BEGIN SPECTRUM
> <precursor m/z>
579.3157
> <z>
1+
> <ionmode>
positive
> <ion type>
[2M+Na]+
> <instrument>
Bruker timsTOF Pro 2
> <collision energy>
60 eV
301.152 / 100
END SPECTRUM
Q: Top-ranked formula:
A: C15H22N2O3
Q: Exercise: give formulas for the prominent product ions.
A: 301.152 C15H22N2NaO3+
